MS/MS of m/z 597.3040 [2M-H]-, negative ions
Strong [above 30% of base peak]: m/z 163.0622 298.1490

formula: C13H19F2N5O
smiles: CC1CN(C(=O)NCc2nc(C3CC3)n[nH]2)CCC1(F)F
name: N-[(3-cyclopropyl-1H-1,2,4-triazol-5-yl)methyl]-4,4-difluoro-3-methylpiperidine-1-carboxamide
instrument: Bruker timsTOF Pro 2
collision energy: 40 eV
ccs: 235.4
